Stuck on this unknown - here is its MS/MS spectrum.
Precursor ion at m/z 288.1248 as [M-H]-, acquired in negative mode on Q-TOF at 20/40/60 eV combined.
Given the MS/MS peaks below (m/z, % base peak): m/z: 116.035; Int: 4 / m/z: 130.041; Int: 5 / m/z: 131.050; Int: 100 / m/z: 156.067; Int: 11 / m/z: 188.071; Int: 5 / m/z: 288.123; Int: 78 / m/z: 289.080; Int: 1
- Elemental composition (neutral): C16H19NO4
- Structure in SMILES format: Cc1ccc2oc(C(=O)NCC3(O)CCOCC3)cc2c1
